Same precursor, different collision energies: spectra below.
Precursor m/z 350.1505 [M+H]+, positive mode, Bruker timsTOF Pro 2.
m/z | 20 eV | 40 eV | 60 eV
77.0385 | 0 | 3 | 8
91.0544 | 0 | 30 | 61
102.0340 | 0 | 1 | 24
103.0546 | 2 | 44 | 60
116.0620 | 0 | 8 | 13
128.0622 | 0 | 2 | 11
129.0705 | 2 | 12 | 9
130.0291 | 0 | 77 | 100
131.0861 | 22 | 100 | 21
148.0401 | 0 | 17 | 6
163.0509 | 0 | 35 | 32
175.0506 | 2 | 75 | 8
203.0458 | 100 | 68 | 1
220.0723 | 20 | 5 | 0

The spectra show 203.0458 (C10H7N2O3+) as the strongest signal at low energy, with 130.0291 (C8H4NO+) taking its place at high energy.
Question: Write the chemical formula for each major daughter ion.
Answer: 220.0723 C10H10N3O3+; 203.0458 C10H7N2O3+; 175.0506 C9H7N2O2+; 163.0509 C8H7N2O2+; 131.0861 C10H11+; 130.0291 C8H4NO+; 129.0705 C10H9+; 128.0622 C10H8+
Question: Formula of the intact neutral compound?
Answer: C20H19N3O3
Question: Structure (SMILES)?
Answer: O=C(Cn1[nH]c(=O)c2ccccc2c1=O)NC1(c2ccccc2)CCC1
